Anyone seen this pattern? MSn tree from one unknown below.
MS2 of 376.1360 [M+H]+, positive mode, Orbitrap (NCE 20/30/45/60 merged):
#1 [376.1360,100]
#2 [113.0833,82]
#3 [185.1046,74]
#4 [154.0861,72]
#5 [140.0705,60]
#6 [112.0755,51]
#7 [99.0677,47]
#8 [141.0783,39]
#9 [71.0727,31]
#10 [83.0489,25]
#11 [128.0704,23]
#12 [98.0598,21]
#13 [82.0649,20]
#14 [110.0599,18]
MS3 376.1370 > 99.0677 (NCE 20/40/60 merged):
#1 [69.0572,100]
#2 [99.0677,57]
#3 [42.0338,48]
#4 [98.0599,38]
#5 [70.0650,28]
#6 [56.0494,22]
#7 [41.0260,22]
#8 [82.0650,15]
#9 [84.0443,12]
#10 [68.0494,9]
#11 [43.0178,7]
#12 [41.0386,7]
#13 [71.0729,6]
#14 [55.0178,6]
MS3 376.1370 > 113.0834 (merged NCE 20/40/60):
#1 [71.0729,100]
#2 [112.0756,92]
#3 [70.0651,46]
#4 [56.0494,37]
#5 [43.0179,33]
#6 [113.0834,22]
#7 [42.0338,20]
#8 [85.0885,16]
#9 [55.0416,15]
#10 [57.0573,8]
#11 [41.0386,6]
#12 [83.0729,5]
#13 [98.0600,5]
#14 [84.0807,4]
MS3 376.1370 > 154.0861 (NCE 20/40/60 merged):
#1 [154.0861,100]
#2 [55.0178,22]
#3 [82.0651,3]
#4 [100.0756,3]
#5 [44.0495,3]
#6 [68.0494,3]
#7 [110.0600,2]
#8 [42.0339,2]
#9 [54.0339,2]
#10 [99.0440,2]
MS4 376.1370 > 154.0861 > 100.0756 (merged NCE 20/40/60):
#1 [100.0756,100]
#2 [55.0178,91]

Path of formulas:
C17H21F3NO5+ -(C12H12F3O4)-> C5H9NO+
C17H21F3NO5+ -(C11H10F3O4)-> C6H11NO+
C17H21F3NO5+ -(C9H9F3O3)-> C8H12NO2+ -(C3H2O)-> C5H10NO+
1. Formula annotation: C17H20F3NO5
2. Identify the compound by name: 1-{2,9-dioxa-6-azaspiro[4.5]decan-6-yl}-2-[2-(2,2,2-trifluoroethoxy)phenoxy]ethan-1-one
3. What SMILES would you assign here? O=C(COc1ccccc1OCC(F)(F)F)N1CCOCC12CCOC2
